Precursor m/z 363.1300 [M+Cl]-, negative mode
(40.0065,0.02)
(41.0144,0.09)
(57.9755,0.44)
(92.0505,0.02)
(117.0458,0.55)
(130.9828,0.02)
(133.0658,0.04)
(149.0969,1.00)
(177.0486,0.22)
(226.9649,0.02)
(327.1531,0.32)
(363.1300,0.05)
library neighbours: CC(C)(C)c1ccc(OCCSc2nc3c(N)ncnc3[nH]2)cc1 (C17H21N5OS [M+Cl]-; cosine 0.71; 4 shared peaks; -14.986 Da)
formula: C19H24N2OS
precursor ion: C19H24ClN2OS-
groups: aniline nitrogen, benzene ring
name: 1-[2-(4-tert-butylphenoxy)ethyl]-3-phenylthiourea
smiles: CC(C)(C)c1ccc(OCCNC(=S)Nc2ccccc2)cc1
instrument: Orbitrap ID-X, MSn scans merged into one pseudo-MS2
collision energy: NCE 15/20/40/60 merged
